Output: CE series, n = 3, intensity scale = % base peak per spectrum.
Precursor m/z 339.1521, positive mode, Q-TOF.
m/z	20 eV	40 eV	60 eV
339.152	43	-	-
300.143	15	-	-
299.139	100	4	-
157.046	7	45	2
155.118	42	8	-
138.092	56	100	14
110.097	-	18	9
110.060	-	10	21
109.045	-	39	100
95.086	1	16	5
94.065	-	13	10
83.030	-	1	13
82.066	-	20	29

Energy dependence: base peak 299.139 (C17H19N2O3+) at low CE -> 109.045 (C7H6F+) at high CE.
Q: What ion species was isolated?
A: [M+H]+
Q: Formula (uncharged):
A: C17H20F2N2O3
Q: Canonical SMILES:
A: O=C(Cc1ccccc1OC(F)F)NC1CCC(=O)NC12CCC2
Q: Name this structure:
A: 2-[2-(difluoromethoxy)phenyl]-N-{6-oxo-5-azaspiro[3.5]nonan-9-yl}acetamide
